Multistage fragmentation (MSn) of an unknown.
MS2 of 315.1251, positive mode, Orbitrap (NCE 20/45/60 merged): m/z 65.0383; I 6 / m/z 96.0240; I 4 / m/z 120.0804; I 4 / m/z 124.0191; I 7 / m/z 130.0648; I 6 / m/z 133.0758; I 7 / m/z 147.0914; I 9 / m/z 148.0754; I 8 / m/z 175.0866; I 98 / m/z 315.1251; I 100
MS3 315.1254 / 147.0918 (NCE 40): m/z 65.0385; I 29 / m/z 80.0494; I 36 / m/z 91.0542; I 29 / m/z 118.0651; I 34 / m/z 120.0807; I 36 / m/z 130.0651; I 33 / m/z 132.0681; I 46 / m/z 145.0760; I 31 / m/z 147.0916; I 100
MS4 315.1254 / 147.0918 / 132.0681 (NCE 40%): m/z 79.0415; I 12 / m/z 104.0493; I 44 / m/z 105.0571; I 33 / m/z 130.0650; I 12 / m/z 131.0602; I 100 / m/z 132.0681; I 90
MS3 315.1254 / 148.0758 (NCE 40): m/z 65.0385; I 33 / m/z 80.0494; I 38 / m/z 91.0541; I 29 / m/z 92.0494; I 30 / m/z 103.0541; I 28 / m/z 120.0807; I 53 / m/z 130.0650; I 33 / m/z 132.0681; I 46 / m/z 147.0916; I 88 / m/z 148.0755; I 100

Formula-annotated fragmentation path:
C16H16FN4O2+, minus C7H5FN2O2 gives C9H11N2+, minus CH3 gives C8H8N2+
1. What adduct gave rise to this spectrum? [M+H]+
2. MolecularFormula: C16H15FN4O2
3. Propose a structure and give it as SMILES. O=C(NCc1cncc(N2CCCC2=O)c1)c1cncc(F)c1
